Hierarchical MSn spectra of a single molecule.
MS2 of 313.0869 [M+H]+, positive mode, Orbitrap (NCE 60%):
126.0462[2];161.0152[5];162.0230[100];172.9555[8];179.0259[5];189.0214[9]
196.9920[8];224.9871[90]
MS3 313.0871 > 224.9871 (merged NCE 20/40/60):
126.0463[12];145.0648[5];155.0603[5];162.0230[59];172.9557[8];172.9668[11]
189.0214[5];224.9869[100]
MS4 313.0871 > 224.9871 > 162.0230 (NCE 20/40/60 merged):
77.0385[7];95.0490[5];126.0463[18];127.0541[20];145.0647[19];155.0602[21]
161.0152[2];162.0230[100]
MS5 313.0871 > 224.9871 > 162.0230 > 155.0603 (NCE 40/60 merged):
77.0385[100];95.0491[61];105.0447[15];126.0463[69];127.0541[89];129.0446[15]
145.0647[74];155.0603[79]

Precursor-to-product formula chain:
C15H19Cl2N2O+ -(C4H12N2)-> C11H7Cl2O+ -(CClO)-> C10H7Cl+
FORMULA	C15H18Cl2N2O
SMILES	c1c(Cl)cc(-c2ccc(CNCCN(C)C)o2)cc1Cl
NAME	N'-{[5-(3,5-dichlorophenyl)furan-2-yl]methyl}-N,N-dimethylethane-1,2-diamine
